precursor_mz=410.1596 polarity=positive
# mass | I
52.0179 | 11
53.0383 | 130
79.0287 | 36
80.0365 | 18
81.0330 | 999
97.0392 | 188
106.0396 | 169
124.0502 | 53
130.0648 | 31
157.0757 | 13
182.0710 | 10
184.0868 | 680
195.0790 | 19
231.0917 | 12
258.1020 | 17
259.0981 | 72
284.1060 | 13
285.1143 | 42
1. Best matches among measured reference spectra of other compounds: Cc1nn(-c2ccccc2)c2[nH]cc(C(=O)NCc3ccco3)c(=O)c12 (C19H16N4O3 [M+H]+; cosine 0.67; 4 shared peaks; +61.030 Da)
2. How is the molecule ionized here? [M+H]+
3. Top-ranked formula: C24H19N5O2
4. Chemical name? N-[(FURAN-2-YL)METHYL]-3-({2-PHENYLIMIDAZO[1,2-A]PYRAZIN-3-YL}AMINO)BENZAMIDE
5. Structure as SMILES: O=C(NCc1ccco1)c1cccc(Nc2c(-c3ccccc3)nc3cnccn23)c1
6. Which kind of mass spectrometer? Orbitrap ID-X
7. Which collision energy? NCE 60%
